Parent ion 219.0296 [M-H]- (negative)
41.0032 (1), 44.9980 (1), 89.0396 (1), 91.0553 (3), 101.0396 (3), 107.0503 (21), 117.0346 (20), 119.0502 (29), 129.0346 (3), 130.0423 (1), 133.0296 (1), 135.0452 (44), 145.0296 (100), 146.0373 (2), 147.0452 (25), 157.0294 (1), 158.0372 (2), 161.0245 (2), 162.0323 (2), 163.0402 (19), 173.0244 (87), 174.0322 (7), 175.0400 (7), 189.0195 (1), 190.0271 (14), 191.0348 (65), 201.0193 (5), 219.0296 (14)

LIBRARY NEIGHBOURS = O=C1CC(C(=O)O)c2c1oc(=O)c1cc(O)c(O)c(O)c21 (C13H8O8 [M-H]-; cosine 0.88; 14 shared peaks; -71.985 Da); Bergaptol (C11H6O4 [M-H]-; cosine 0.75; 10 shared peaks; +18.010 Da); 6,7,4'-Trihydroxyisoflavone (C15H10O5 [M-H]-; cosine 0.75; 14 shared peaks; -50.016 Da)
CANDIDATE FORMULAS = C11H8O5 (-1.3 ppm), C7H4F4N4 (-1.5 ppm), C6H8F4O4 (+4.6 ppm); 7 CHNOPSFCl formulas within 5 ppm
FORMULA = C11H8O5
CLASS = Hydrocarbon derivatives > Tropones > Tropolones
SMILES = O=c1cccc2cc(O)c(O)c(O)c2c1O
NAME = Purpurogalline
INSTRUMENT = Orbitrap ID-X
COLLISION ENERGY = NCE 45%
